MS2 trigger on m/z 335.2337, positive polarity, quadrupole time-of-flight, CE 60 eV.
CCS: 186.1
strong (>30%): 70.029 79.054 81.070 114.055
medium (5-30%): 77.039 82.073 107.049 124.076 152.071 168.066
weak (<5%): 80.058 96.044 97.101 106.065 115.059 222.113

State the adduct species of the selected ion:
[M+H]+
Anyone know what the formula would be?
C19H30N2O3
Structure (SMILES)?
O=C(NC1CCCCCC1)C1CC=CCC1C(=O)N1CCOCC1
Which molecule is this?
N-cycloheptyl-6-(morpholine-4-carbonyl)cyclohex-3-ene-1-carboxamide
